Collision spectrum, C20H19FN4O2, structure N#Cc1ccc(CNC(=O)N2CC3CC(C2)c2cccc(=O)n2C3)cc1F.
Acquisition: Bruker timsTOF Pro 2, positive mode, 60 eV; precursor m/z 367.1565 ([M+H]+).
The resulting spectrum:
mass_to_charge = { 105.0575,106.0656,117.0578,118.0647,130.0650,131.0729,132.0450,132.0814,133.0531,134.0404,134.0598,144.0816,146.0606,146.0971,148.0763,158.0606,159.0683,160.0758,172.0770,174.0924 };
abundance = { 6.9,8.8,13.6,9.3,9.5,13.3,15.6,8.6,23.3,11.4,15.5,7.9,43.1,7.2,37.9,8.0,17.6,100.0,8.2,32.0 };
